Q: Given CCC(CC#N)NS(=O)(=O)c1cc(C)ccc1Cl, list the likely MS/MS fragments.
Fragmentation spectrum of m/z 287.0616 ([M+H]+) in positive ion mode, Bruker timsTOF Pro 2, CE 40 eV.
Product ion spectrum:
big peaks, >30%: [125.0157 [C7H6Cl+]]
mid-size peaks, 5-30%: [89.0392 [C7H5+]; 99.0004 [C3H3N2S+]]
small peaks, <5%: [153.0216]
Collision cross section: 157.8
